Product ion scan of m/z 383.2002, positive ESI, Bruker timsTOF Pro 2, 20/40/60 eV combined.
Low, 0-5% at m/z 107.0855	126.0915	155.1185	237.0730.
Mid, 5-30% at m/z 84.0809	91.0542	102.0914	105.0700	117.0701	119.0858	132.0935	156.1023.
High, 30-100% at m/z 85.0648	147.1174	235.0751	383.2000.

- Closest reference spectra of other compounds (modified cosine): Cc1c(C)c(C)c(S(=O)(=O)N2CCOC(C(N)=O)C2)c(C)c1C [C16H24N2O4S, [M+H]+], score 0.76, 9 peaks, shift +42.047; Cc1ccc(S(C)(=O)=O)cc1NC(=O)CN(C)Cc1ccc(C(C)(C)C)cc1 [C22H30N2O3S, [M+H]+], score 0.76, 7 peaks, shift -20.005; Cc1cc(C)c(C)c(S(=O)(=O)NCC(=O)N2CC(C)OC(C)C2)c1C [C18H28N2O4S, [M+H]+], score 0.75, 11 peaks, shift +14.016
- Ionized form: [M+H]+
- Possible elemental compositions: C19H30N2O4S (+0.8 ppm), C11H26N8O7 (+1.3 ppm), C17H33ClFN2O2P (-6.0 ppm); 67 CHNOPSFCl formulas within 10 ppm
- Deduce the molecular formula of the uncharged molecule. C19H30N2O4S
- Please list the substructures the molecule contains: amide; sulfonamide; benzene ring
- Deduced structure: C1(NC(=O)CCNS(=O)(=O)c2c(C)c(C)c(C)c(C)c2C)CCOC1C
- What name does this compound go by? N-(2-methyloxolan-3-yl)-3-(2,3,4,5,6-pentamethylbenzenesulfonamido)propanamide
